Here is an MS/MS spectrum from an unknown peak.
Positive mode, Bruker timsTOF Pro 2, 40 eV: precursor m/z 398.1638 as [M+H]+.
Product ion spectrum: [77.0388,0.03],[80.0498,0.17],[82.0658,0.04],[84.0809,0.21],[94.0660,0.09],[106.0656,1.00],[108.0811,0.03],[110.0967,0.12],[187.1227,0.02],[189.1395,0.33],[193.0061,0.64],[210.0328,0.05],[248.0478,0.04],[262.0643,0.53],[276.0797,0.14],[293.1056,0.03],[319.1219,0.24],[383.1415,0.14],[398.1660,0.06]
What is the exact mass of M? 397.1557. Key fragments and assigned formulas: 193.0061 C10H6ClO2+, 189.1395 C12H17N2+, 106.0656 C7H8N+. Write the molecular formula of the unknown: C22H24ClN3O2. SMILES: Cc1c(C(=O)NC2CCN(C(C)c3ccncc3)CC2)oc2ccc(Cl)cc12.
